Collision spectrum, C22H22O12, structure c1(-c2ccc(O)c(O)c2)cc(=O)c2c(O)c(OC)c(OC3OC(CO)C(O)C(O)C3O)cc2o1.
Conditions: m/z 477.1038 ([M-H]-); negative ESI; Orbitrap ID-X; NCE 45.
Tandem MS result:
285.0396 : 7
299.0189 : 100
300.0266 : 63
301.0344 : 13
313.0346 : 27
314.0423 : 14
315.0501 : 90
327.0503 : 2
477.1034 : 3
